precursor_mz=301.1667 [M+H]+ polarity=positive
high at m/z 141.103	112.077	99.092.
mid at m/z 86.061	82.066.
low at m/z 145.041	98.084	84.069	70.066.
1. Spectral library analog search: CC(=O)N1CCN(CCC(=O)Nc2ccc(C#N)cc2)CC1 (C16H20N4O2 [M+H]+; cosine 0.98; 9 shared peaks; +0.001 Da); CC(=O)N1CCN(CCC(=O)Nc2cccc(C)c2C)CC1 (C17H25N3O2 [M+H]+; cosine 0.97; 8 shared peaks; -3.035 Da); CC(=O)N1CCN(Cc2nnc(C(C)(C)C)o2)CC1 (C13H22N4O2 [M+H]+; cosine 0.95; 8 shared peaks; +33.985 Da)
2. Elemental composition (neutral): C16H20N4O2
3. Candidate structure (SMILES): CC(=O)N1CCN(CCC(=O)Nc2ccccc2C#N)CC1
4. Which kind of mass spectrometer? Bruker timsTOF Pro 2
5. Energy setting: 40 eV
6. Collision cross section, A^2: 169.7
